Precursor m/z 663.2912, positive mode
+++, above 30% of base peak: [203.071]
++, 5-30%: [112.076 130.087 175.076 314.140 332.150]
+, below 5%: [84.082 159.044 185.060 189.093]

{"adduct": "[2M+H]+", "neutral_mass": "331.1420", "formula": "C18H21NO5", "groups": "carboxylic acid, amide, benzene ring, piperidine", "smiles": "O=C(O)C1CCCN(C(=O)C2CC2c2ccc3c(c2)OCCO3)C1", "instrument": "Bruker timsTOF Pro 2", "collision_energy": "60 eV", "ccs": "260.7"}
